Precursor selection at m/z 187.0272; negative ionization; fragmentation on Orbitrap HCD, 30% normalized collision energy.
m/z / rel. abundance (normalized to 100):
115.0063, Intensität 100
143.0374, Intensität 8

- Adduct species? [M-H]-
- What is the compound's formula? C7H9ClN2O2
- Which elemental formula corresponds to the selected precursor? C7H8ClN2O2-
- Assign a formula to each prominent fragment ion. 143.0374 C6H8ClN2-, 115.0063 C4H4ClN2-
- What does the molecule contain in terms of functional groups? carboxylic acid; pyrazole; aryl chloride
- What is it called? 2-(4-chloro-5-methyl-1H-pyrazol-1-yl)propanoic acid
- Structural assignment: Cc1c(Cl)cnn1C(C)C(=O)O
